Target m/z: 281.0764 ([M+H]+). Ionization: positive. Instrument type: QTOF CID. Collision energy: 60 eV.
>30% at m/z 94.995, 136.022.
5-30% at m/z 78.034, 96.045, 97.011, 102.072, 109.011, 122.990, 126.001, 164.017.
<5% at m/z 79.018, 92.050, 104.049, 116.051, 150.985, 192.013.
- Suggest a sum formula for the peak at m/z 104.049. C7H6N+
- Formula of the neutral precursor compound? C13H13FN2O2S
- Total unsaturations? 8
- Which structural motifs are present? amide, pyrrolidine, furan, thiazole
- Deduced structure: Cc1nc(-c2cc(C(=O)N3CCC(F)C3)co2)cs1
